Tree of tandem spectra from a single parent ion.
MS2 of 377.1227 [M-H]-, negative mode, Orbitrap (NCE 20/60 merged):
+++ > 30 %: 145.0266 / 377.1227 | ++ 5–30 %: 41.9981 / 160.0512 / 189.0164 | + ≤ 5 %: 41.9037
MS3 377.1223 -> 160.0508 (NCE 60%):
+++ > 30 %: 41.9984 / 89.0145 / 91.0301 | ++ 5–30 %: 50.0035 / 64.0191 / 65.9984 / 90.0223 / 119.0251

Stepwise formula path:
C18H16F3N4O2- -(C10H10F3NO)-> C8H6N3O-
Formula: C18H17F3N4O2
Smiles: CCN1CCN(c2ccc(NC(=O)c3ccc(C(F)(F)F)cc3)cn2)C1=O
